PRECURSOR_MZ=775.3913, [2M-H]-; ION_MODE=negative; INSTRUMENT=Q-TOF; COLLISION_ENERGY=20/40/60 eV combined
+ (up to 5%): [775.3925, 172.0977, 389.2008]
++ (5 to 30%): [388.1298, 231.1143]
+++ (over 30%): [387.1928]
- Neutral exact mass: 388.1998
- What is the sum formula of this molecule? C21H28N2O5
- Fragmentation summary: 387.1928 C21H27N2O5-; 231.1143 C13H15N2O2-
- In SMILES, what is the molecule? O=C(NCC(C(=O)O)C1CCOCC1)C1CCCN(C(=O)c2ccccc2)C1
